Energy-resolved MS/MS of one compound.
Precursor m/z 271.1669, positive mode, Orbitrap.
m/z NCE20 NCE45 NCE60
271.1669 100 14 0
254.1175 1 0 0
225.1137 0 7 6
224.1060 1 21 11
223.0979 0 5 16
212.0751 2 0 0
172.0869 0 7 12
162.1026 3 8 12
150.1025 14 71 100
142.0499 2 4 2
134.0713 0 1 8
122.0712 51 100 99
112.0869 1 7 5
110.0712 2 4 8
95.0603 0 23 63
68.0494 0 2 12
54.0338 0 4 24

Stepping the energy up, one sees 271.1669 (C14H19N6+) lose its lead to 150.1025 (C8H12N3+).
1. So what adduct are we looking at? [M+H]+
2. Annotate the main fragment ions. 224.1060 C13H12N4+; 223.0979 C13H11N4+; 172.0869 C10H10N3+; 162.1026 C9H12N3+; 150.1025 C8H12N3+; 122.0712 C6H8N3+; 95.0603 C5H7N2+
3. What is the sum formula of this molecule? C14H18N6
4. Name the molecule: 1-methyl-5-(5,6,7,8-tetrahydroquinazolin-4-yl)-1H,4H,5H,6H-pyrrolo[3,4-c]pyrazol-3-amine
5. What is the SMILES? Cn1nc(N)c2c1CN(c1ncnc3c1CCCC3)C2
